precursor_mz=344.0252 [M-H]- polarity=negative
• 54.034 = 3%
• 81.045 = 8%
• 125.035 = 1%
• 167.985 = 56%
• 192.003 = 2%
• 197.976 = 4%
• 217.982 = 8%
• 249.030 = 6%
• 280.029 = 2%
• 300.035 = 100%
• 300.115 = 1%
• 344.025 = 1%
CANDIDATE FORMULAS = C13H10ClF2N3O4 (-0.9 ppm), C9H14ClF5NO3P (+1.4 ppm), C11H14F3NO4S2 (+2.4 ppm), C9H17ClN3O5PS (+2.8 ppm), C16H12ClN3O2S (-4.1 ppm); 53 CHNOPSFCl formulas within 5 ppm
FORMULA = C13H10ClF2N3O4
RDBE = 9
SMILES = O=C(Nc1ccc(OC(F)F)c(Cl)c1)c1c(C(=O)O)cnn1C
INSTRUMENT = Orbitrap ID-X
COLLISION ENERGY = NCE 30%
